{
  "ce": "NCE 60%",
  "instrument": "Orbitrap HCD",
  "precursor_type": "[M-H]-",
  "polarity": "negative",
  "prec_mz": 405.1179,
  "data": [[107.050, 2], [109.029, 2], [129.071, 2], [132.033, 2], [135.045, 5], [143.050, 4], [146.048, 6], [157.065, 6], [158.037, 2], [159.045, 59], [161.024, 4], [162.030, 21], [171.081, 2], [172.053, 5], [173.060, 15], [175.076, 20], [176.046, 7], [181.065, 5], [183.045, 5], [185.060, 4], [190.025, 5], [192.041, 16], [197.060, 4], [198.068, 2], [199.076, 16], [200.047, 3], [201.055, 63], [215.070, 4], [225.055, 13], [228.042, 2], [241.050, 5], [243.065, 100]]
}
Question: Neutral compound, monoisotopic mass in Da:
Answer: 406.1264
Question: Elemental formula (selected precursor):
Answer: C20H21O9-
Question: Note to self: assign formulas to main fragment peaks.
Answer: 243.065 C14H11O4-; 241.050 C14H9O4-; 225.055 C14H9O3-; 201.055 C12H9O3-; 199.076 C13H11O2-; 173.060 C11H9O2-; 172.053 C11H8O2-; 159.045 C10H7O2-
Question: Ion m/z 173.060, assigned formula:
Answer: C11H9O2-
Question: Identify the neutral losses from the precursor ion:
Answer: C6H10O5 (an anhydrohexose) to 243.065; C6H12O6 (a hexose) to 225.055
Question: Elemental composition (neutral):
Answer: C20H22O9
Question: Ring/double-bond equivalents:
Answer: 10
Question: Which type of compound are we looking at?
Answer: Stilbene glycosides
Question: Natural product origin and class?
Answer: Shikimates and Phenylpropanoids > Stilbenoids > Monomeric stilbenes
Question: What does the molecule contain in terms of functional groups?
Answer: phenol; alcohol; glycoside; benzene ring
Question: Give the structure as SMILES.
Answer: OCC1OC(Oc2cc(O)cc(C=Cc3ccc(O)c(O)c3)c2)C(O)C(O)C1O
Question: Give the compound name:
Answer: Astringin
Question: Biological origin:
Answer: Picea glauca, Vitis vinifera, Picea abies and 5 more
